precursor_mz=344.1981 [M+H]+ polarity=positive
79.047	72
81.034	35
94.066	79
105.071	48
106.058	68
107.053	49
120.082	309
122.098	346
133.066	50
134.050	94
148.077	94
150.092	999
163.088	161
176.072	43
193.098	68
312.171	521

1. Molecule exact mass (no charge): 343.1896
2. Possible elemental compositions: C12H31ClN5O2P (+1.3 ppm), C19H25N3O3 (+3.6 ppm), C24H25NO (-8.1 ppm); 39 CHNOPSFCl formulas within 10 ppm
3. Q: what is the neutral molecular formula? C19H25N3O3
4. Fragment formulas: 312.171 C18H22N3O2+; 163.088 C9H11N2O+; 150.092 C9H12NO+; 148.077 C9H10NO+; 134.050 C7H6N2O+; 122.098 C8H12N+; 120.082 C8H10N+; 94.066 C6H8N+
5. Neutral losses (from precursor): CH4O (methanol) to 312.171
6. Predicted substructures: methoxy; urea; pyridine; pyrrolidine; furan
7. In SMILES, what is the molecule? CCC(NC(=O)N1CCCC1c1ccc(COC)o1)c1ccncc1
8. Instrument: Bruker timsTOF Pro 2
9. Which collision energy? stepped 20/40/60 eV
10. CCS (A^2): 179.7
